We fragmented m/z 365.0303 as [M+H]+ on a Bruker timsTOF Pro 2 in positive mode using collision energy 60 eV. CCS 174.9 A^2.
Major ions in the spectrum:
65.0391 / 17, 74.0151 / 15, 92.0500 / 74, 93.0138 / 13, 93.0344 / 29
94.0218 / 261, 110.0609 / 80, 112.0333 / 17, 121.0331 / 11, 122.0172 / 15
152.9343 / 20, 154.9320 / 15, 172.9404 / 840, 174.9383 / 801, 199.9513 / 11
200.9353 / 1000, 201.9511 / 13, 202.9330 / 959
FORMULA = C16H14BrFN2O2
SMILES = CCC(=O)Nc1cccc(NC(=O)c2ccc(F)cc2Br)c1
